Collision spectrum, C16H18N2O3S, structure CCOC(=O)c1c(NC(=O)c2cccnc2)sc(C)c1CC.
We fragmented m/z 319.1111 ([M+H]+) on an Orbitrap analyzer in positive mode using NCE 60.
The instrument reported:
above 30% of base peak: 106.028; 273.069
5-30%: 79.041; 194.027; 230.051; 245.074; 258.045
